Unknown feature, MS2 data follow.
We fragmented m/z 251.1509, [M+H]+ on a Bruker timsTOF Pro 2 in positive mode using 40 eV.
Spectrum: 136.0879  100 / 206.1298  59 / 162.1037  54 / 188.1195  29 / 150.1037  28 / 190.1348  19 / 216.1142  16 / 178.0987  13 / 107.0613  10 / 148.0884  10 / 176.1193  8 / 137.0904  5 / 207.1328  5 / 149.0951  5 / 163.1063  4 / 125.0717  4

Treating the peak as [M+H]+ leaves a neutral of 251.1509 - 1.0073 = 250.1436 Da.
7 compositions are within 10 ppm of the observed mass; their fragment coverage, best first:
C12H18N4O2 +2.6 ppm, 92%
C9H19FN4O3 -2.0 ppm, 8%
C7H19ClN8 +6.0 ppm, 3%
C11H22O6 +7.9 ppm, 0%
On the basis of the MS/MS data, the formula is C12H18N4O2 (+2.6 ppm; 6 rings and double bonds).
Which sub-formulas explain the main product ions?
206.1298 C11H16N3O+, loss of formamide (or NH3 + CO) (CH3NO)
188.1195 C11H14N3+, loss of CH5NO2
162.1037 C9H12N3+, loss of C3H7NO2
150.1037 C8H12N3+, loss of C4H7NO2
136.0879 C7H10N3+, loss of C5H9NO2
Fragment-to-structure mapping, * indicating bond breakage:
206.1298 *C1(O)CCCN(c2ncc(C)c(C)n2)C1
188.1195 *C1(*)CCCN(c2ncc(C)c(C)n2)C1
Formula C12H18N4O2 - structure Cc1cnc(N2CCCC(O)(C(N)=O)C2)nc1C.
